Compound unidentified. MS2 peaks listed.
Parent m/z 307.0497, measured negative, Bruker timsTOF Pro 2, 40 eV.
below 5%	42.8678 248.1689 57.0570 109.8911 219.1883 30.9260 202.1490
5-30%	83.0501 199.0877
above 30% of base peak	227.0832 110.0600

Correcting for [M-H]-, the parent compound comes out at 307.0497 + 1.0073 = 308.0570 Da.
formula_candidates=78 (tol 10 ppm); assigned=C14H13ClN2O4; error=+1.9 ppm; rdbe=9
Candidate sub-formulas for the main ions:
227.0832 C13H11N2O2-, loss of CHClO2
199.0877 C12H11N2O-, loss of C2HClO3
110.0600 C6H8NO-, loss of C8H4ClNO3
Answer: C14H13ClN2O4, Cc1noc(C)c1CC(=O)Nc1cc(Cl)cc(C(=O)O)c1
